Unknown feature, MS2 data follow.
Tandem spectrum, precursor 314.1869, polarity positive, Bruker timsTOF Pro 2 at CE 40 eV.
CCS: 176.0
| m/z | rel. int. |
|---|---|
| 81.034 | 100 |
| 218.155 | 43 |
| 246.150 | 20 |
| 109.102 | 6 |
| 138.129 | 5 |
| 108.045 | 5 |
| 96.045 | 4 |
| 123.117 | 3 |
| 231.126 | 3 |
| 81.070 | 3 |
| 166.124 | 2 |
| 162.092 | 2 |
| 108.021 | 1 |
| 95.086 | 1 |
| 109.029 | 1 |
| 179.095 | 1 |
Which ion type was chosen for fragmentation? [M+H]+
Molecular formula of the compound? C18H23N3O2
What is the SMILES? c1cc(C(=O)N2CC(C)(C)C3CCCC32)oc1Cn1cccn1
Q: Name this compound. rac-1-({5-[(3aR,6aR)-3,3-dimethyl-octahydrocyclopenta[b]pyrrole-1-carbonyl]furan-2-yl}methyl)-1H-pyrazole
